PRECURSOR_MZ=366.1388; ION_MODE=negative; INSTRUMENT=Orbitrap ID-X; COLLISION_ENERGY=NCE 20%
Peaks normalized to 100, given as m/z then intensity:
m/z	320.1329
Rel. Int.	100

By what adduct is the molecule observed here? [M+HCOO]-. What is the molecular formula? C15H17F2N5O. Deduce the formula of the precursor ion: C16H18F2N5O3-. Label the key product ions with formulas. 320.1329 C15H16F2N5O-. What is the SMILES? c1ccc(NC(=O)C2CCCC(F)(F)C2)cc1Cc1nn[nH]n1. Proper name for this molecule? 3,3-difluoro-N-{3-[(2H-1,2,3,4-tetrazol-5-yl)methyl]phenyl}cyclohexane-1-carboxamide.
